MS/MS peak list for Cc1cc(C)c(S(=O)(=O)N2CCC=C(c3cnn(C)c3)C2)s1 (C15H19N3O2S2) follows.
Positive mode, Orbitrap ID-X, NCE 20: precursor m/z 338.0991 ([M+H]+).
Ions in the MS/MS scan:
+++ [over 30%]: 162.103,338.099
++ [5 to 30%]: 135.092,174.988
+ [up to 5%]: 205.080
